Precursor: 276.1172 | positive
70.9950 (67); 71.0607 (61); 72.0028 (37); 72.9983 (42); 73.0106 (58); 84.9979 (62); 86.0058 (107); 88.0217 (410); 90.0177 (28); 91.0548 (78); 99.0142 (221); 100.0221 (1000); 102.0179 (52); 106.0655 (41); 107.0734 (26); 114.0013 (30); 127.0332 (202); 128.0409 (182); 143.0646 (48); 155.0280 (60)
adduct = [M+H]+
candidate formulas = C14H17N3OS (+2.5 ppm), C16H15F2NO (-8.2 ppm), C6H16ClF2N7O (+9.6 ppm); 26 CHNOPSFCl formulas within 10 ppm
formula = C14H17N3OS
smiles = Cc1cccc(NC(=O)c2sc(N(C)C)nc2C)c1
instrument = Bruker timsTOF Pro 2
collision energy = 60 eV
ccs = 166.8
